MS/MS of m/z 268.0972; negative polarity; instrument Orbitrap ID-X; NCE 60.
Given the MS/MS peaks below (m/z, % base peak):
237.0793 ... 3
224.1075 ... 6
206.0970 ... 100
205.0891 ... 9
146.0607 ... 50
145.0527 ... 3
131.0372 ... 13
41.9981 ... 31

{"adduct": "[M-H]-", "formula": "C16H15NO3", "smiles": "Cc1cccc(C)c1NC(=O)c1ccccc1C(=O)O", "name": "Ftaxilide"}
